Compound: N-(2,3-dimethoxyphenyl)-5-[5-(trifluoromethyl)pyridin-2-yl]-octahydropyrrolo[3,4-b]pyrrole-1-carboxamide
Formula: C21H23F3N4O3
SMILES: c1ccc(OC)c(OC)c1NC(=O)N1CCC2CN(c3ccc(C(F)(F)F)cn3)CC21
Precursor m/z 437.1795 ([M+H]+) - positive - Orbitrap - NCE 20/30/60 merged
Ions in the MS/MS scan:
Dominant (above 30% of base peak): m/z 284.101 [C13H13F3N3O+]
Intermediate (5-30%): m/z 437.179 [C21H24F3N4O3+] 258.121 [C12H15F3N3+] 256.105 [C12H13F3N3+] 242.053 239.079 [C12H10F3N2+] 214.058 213.063 [C10H8F3N2+] 175.048 [C7H6F3N2+] 96.080 [C6H10N+] 94.065 [C6H8N+] 82.065 [C5H8N+]
